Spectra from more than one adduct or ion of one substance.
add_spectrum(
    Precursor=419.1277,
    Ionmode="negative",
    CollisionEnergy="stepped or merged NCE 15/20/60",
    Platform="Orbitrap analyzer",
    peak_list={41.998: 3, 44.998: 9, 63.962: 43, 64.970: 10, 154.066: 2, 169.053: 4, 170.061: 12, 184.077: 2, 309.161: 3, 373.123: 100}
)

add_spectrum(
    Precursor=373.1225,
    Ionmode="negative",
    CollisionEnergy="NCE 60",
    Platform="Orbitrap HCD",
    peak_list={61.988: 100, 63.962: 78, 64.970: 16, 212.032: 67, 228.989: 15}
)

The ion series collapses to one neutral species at 374.1295 from 419.1277 as [M+HCOO]-; 374.1298 from 373.1225 as [M-H]-.
Q: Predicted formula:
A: C19H22N2O4S
Q: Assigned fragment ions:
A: from the [M-H]- precursor, 64.970 HO2S-; 63.962 O2S-
Q: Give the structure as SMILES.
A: n1cc(C(=O)NCC2CCS(=O)(=O)CC2)cc(-c2ccc(OC)cc2)c1
